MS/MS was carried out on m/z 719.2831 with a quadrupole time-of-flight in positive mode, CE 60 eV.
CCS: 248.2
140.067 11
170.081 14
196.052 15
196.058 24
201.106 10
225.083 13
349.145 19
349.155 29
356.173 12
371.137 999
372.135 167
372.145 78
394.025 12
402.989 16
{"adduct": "[2M+Na]+", "neutral_mass": "348.1461", "formula": "C16H20F4N2O2", "rdbe": "6", "smiles": "Cc1cc(CNC(=O)N2CCC(O)(C(F)(F)F)CC2)cc(C)c1F"}
